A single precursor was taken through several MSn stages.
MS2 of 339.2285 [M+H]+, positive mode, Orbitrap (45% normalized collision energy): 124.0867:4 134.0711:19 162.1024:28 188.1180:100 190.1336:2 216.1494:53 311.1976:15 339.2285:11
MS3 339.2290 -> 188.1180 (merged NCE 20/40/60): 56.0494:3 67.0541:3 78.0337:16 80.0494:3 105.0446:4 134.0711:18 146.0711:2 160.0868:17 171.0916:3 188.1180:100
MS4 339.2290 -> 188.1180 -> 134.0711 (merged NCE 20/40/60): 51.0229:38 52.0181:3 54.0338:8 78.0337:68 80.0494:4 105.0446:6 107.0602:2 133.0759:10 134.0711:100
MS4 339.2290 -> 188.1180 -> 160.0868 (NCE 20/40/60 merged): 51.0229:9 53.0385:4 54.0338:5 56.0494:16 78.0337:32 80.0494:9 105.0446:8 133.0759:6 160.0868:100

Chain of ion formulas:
C19H27N6+ -(C8H13N3)-> C11H14N3+ -(C4H6)-> C7H8N3+
C19H27N6+ -(C8H13N3)-> C11H14N3+ -(C2H4)-> C9H10N3+
formula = C19H26N6
smiles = Cc1cnc(N(C)C2CCCN(c3cc(C4CCC4)ncn3)C2)nc1
name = N-[1-(6-cyclobutylpyrimidin-4-yl)piperidin-3-yl]-N,5-dimethylpyrimidin-2-amine
